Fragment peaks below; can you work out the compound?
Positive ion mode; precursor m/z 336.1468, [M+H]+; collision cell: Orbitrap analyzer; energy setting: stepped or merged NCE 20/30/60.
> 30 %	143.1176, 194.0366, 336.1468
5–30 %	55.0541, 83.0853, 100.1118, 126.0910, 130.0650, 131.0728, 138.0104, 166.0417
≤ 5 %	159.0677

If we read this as [M+H]+, the neutral should be 336.1468 - 1.0073 = 335.1395 Da.
Mass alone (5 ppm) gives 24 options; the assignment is C17H22ClN3O2, error -1.6 ppm, RDBE 8.
Observed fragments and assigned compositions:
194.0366 C10H9ClNO+, loss of C7H14N2O
166.0417 C9H9ClN+, loss of C8H14N2O2
143.1176 C7H15N2O+, loss of C10H8ClNO
131.0728 C9H9N+, loss of C8H14ClN2O2
126.0910 C7H12NO+, loss of C10H11ClN2O
100.1118 C6H14N+, loss of C11H9ClN2O2
55.0541 C4H7+, loss of C13H16ClN3O2
All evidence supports C17H22ClN3O2 with the connectivity N1(c2ccc(Cl)cc2)CC(NC(=O)N2CCCC(C)C2)CC1=O.
